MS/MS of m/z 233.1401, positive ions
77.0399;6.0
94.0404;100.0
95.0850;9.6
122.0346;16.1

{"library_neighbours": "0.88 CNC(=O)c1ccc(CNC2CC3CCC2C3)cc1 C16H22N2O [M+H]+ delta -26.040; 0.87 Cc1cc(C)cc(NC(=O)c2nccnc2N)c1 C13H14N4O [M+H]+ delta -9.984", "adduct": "[M+H-H2O]+", "neutral_mass": "250.1430", "formula": "C12H18N4O2", "fragments": "122.0346 C5H4N3O+; 95.0850 C7H11+; 94.0404 C4H4N3+", "smiles": "Nc1nccnc1C(=O)NCC1CCCCC1O", "instrument": "Bruker timsTOF Pro 2", "collision_energy": "40 eV"}
